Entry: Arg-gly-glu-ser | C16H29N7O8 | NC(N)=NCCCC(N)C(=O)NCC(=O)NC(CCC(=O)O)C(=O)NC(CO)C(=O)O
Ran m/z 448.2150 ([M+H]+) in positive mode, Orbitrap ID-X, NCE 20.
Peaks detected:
faint, ≤ 5 %: 361.1829, 343.1725, 197.1033, 140.0815, 70.0647, 60.0553
moderate, 5–30 %: 431.1887, 157.1080
intense, > 30 %: 448.2151
